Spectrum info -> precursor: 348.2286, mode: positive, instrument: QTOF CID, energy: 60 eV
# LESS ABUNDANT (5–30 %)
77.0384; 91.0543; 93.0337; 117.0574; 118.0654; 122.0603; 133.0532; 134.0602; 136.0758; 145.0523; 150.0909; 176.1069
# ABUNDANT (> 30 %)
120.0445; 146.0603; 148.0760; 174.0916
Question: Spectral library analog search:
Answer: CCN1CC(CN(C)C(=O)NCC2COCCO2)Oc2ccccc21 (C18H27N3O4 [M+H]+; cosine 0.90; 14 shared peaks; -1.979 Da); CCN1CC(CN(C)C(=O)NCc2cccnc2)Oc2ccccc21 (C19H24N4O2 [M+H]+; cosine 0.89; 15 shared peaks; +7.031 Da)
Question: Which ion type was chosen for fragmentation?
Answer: [M+H]+
Question: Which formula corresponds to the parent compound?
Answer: C19H29N3O3
Question: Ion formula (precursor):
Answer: C19H30N3O3+
Question: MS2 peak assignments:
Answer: 148.0760 C9H10NO+; 146.0603 C9H8NO+; 120.0445 C7H6NO+
Question: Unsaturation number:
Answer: 7
Question: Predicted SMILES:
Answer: c1ccc2c(c1)OC(CN(C)C(=O)NC(C)C1CCCO1)CN2CC
Question: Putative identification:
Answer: 1-[(4-ethyl-3,4-dihydro-2H-1,4-benzoxazin-2-yl)methyl]-1-methyl-3-[1-(oxolan-2-yl)ethyl]urea
